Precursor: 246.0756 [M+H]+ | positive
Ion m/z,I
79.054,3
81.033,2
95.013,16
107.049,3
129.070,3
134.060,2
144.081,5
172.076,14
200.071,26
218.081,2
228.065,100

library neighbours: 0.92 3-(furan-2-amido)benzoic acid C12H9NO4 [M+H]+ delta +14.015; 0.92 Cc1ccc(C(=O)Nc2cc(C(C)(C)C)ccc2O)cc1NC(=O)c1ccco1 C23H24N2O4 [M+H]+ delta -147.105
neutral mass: 245.0688
formula: C13H11NO4
fragments: 228.065 C13H10NO3+, 200.071 C12H10NO2+, 95.013 C5H3O2+
neutral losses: H2O (water) to 228.065, CH2O2 (formic acid (or H2O + CO)) to 200.071
smiles: Cc1ccc(C(=O)O)cc1NC(=O)c1ccco1
instrument: Orbitrap ID-X
collision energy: NCE 30%
